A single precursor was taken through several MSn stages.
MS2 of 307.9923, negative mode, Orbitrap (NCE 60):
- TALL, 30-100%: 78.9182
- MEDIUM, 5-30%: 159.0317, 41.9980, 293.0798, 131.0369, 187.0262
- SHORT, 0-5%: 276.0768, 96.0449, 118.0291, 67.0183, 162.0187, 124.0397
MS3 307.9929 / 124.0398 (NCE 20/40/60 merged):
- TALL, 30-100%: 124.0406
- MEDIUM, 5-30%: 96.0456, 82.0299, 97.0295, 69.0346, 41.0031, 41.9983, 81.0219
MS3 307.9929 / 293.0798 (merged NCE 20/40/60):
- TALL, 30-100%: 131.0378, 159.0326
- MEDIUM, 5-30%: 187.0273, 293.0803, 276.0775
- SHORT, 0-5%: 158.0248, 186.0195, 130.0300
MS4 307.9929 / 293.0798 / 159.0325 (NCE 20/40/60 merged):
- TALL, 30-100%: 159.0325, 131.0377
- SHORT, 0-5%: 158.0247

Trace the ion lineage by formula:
C13H11BrNO3-, minus C7H5BrO gives C6H6NO2-
adduct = [M-H]-
formula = C13H12BrNO3
smiles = O=C(NCC(O)c1ccoc1)c1ccccc1Br
